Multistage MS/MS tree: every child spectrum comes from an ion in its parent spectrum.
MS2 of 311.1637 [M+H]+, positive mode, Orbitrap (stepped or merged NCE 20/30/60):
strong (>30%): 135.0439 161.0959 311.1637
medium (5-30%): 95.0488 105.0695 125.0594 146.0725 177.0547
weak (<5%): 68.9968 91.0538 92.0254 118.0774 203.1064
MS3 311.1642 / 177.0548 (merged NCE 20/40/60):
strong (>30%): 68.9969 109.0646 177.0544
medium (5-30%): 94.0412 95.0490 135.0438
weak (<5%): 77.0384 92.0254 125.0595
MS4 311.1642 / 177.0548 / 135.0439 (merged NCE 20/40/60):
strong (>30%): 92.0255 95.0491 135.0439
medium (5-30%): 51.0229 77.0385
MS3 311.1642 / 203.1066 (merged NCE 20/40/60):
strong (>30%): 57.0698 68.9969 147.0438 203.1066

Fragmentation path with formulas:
C20H23O3+, minus C10H14 gives C10H9O3+, minus C2H2O gives C8H7O2+
C20H23O3+, minus C7H8O gives C13H15O2+
Question: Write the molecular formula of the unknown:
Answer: C20H22O3
Question: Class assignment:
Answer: Phenylpropanoids and polyketides > Linear 1,3-diarylpropanoids > Chalcones and dihydrochalcones
Question: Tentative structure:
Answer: COc1ccc(C(=O)CC(=O)c2ccc(C(C)(C)C)cc2)cc1
Question: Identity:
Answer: Avobenzone
